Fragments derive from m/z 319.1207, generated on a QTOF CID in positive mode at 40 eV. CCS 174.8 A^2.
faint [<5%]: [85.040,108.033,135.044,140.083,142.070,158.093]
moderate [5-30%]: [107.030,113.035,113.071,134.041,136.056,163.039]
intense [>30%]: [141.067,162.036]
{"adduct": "[M+H]+", "formula": "C15H15FN4O3", "smiles": "O=C(NCCCN1C(=O)CNC1=O)c1cc2c(F)cccc2[nH]1"}
